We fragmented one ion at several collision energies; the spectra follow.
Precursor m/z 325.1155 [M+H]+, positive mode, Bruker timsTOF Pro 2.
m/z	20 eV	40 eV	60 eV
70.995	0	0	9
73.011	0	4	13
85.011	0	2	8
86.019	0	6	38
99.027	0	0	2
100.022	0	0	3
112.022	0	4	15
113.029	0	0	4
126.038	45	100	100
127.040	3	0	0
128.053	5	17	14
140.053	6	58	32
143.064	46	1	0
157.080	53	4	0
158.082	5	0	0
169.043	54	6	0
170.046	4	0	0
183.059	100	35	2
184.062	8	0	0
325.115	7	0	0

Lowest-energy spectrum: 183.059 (C8H11N2OS+) on top. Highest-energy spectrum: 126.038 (C6H8NS+) on top.
Annotate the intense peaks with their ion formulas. 183.059 C8H11N2OS+, 169.043 C7H9N2OS+, 157.080 C7H13N2S+, 143.064 C6H11N2S+, 140.053 C7H10NS+, 128.053 C6H10NS+, 126.038 C6H8NS+, 112.022 C5H6NS+. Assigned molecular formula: C14H20N4OS2. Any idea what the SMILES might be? Cc1cnc(C(C)CNC(=O)NCc2nc(C)c(C)s2)s1.
